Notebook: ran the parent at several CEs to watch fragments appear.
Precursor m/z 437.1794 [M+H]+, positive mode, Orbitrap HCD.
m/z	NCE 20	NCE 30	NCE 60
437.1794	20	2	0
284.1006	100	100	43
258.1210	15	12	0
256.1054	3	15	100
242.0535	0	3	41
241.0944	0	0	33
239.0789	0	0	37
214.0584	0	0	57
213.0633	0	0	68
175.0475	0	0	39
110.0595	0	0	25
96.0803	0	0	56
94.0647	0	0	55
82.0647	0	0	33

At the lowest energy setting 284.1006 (C13H13F3N3O+) is the base peak; at the highest, 256.1054 (C12H13F3N3+) is.
Formula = C21H23F3N4O3
Smiles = c1cc(N2CC3CCN(C(=O)Nc4cccc(OC)c4OC)C3C2)ncc1C(F)(F)F
